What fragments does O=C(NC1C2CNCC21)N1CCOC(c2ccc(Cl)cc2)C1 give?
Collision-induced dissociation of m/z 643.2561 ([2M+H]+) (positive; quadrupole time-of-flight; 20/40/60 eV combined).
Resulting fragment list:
198.070 15; 224.045 24; 293.105 70; 322.131 100
Collision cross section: 254.6
